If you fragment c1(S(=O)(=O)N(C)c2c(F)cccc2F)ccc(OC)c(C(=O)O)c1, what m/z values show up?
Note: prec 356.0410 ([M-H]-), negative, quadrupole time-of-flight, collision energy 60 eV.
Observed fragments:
BIG PEAKS at m/z 141.0021; 139.9932; 121.0291; 77.0409; 76.0330.
MID-SIZE PEAKS at m/z 212.0497; 142.0494; 142.0458; 139.9978; 105.0345; 95.0306; 93.0346; 63.9625.
SMALL PEAKS at m/z 212.0574; 212.0546; 95.0336.
CCS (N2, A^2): 172.3
